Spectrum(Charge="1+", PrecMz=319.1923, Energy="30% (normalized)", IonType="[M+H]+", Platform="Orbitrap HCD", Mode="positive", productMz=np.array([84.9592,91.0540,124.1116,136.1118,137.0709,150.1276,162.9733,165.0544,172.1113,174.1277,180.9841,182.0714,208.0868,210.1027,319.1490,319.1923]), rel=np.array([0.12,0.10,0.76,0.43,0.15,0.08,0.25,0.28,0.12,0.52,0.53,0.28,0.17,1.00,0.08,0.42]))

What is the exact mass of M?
318.1844
Which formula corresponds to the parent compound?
C20H22N4
Precursor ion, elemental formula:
C20H23N4+
Fragment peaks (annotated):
210.1027 C13H12N3+
Product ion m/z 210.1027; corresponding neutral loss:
C7H11N
Identify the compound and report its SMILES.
c1cccc(N2CCN(c3nc4cc(C)ccc4cc3C)CC2)n1
Which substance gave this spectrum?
3,7-dimethyl-2-[4-(2-pyridinyl)-1-piperazinyl]quinoline
